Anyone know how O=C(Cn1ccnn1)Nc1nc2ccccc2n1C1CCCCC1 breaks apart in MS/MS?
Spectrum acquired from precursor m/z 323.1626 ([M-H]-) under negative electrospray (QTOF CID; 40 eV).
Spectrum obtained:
108.0203(7) (C4H2N3O-), 131.0487(11), 132.0562(100) (C7H6N3-), 142.0403(4) (C8H4N3-), 158.0357(20) (C8H4N3O-), 186.0667(4) (C10H8N3O-), 187.0628(5), 212.1189(3) (C13H14N3-), 213.0783(3), 214.1352(37) (C13H16N3-), 241.0856(5) (C11H9N6O-), 269.1410(14), 323.1632(6) (C17H19N6O-)
